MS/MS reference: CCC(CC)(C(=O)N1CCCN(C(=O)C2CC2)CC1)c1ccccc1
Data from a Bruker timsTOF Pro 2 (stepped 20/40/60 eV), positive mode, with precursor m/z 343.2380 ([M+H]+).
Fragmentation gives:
MAJOR, >30%: 91.055; 105.071; 147.117 [C11H15+]; 169.134 [C9H17N2O+]
MODERATE, 5-30%: 101.108 [C5H13N2+]; 126.092 [C7H12NO+]; 343.239 [C21H31N2O2+]
MINOR, <5%: 77.040 [C6H5+]; 79.056 [C6H7+]; 103.055
CCS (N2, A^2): 176.2
